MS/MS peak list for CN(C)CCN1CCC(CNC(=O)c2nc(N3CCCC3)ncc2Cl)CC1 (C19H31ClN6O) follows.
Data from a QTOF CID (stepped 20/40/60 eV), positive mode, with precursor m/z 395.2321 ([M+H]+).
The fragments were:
Product m/z,RelativeIntensity
395.2330,999
350.1754,736
167.1188,317
182.0489,108
184.0646,66
72.0825,61
124.1131,61
307.1329,35
210.0687,23
CCS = 197.9
